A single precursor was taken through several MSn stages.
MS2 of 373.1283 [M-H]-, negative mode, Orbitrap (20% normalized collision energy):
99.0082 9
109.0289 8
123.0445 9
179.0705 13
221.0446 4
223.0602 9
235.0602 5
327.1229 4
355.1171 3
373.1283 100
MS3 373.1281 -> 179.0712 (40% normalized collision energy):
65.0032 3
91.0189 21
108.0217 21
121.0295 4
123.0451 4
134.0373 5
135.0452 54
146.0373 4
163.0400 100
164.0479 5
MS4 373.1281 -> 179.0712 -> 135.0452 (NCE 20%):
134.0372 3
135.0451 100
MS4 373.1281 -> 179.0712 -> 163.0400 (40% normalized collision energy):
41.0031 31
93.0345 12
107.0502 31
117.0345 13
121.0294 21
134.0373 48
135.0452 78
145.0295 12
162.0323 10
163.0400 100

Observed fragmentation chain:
C20H21O7- -(C10H10O4)-> C10H11O3- -(C2H4O)-> C8H7O2-
C20H21O7- -(C10H10O4)-> C10H11O3- -(CH4)-> C9H7O3-
{"formula": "C20H22O7", "smiles": "COc1cc(CC2COC(=O)C2(O)Cc2ccc(O)c(OC)c2)ccc1O", "reported_from": "Wikstroemia indica, Trachelospermum axillare and others"}
